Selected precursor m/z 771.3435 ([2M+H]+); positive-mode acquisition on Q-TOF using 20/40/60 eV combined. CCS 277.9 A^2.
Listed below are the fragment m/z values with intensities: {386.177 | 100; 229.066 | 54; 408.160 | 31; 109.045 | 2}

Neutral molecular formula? C22H24FNO4
Major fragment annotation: 229.066 C14H10FO2+
Diagnostic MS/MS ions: 109.045 = fluorobenzyl
Structure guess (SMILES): CCOC(=O)C1CCN(C(=O)c2cccc(OCc3ccc(F)cc3)c2)CC1
